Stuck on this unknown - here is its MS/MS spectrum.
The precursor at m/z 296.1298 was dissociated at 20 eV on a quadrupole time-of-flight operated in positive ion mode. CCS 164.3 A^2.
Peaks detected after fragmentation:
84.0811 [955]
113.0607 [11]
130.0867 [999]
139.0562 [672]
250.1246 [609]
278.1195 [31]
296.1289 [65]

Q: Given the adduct [M+H]+, what is the neutral mass? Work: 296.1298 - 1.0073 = 295.1225 Da.
My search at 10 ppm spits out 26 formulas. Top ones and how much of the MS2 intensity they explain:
C15H18FNO4 +1.8 ppm, 100%
C18H17NO3 +5.7 ppm, 100%
C13H15F2N5O -6.6 ppm, 100%
C8H15F2N7O3 +7.0 ppm, 100%
Tie-break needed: C15H18FNO4 = C18H17NO3 on fragment coverage. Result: C15H18FNO4 (+1.8 ppm, RDBE 7).
Assigned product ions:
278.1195 C15H17FNO3+, loss of water (H2O)
250.1246 C14H17FNO2+, loss of formic acid (or H2O + CO) (CH2O2)
139.0562 C8H8FO+, loss of C7H11NO3
130.0867 C6H12NO2+, loss of C9H7FO2
84.0811 C5H10N+, loss of C10H9FO4
Solution: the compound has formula C15H18FNO4 and SMILES COc1ccc(CC(=O)NC2(C(=O)O)CCCC2)cc1F.
